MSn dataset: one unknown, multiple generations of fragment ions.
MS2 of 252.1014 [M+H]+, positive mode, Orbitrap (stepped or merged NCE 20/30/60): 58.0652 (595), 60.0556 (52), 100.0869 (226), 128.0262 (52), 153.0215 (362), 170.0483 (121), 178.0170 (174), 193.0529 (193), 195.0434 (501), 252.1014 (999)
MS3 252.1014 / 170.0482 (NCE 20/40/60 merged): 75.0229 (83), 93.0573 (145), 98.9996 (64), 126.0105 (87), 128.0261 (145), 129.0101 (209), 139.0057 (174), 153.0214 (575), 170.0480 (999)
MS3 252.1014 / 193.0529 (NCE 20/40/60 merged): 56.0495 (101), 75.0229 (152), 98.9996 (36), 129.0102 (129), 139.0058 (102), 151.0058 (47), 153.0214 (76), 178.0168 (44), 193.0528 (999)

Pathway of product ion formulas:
C11H15ClN5+, minus C4H6N2 gives C7H9ClN3+
C11H15ClN5+, minus CH5N3 gives C10H10ClN2+
FORMULA	C11H14ClN5
CLASS	Organoheterocyclic compounds > Triazines > Aminotriazines
SMILES	CC1(C)N=C(N)N=C(N)N1c1ccc(Cl)cc1
NAME	Cycloguanil
